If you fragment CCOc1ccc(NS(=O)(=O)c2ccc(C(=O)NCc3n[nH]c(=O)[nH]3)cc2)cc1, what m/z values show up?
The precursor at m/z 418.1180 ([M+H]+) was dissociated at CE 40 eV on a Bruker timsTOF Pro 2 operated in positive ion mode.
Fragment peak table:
> 30 %: 108.0449 [C6H6NO+]; 109.0526; 137.0840. 5–30 %: 136.0758 [C8H10NO+]; 212.1060; 240.1026. ≤ 5 %: 80.0496 [C5H6N+]; 121.0294; 184.0754.
